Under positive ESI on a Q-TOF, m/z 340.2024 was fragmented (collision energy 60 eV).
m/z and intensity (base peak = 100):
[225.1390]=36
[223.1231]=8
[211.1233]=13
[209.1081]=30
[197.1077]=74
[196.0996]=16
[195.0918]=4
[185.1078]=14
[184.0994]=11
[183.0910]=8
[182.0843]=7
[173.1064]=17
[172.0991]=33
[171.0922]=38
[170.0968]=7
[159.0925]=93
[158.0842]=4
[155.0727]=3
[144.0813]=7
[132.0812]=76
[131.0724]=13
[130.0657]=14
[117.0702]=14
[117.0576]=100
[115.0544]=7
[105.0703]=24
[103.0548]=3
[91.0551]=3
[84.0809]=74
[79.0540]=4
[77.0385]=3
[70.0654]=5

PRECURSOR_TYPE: [M+H]+
Possible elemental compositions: C20H25N3O2 (+1.3 ppm), C10H23F2N9O2 (+2.5 ppm), C14H27F2N3O4 (-5.4 ppm); 29 CHNOPSFCl formulas within 10 ppm
What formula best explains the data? C20H25N3O2
Q: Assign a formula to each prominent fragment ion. 197.1077 C13H13N2+; 159.0925 C10H11N2+; 132.0812 C9H10N+; 117.0576 C8H7N+; 84.0809 C5H10N+
Any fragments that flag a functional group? 84.0809 = tetrahydropyridinium (piperidine type)
Structure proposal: [nH]1cc(-c2ccc(C)cc2)nc1C1CCCCN1C(=O)C1CCOC1
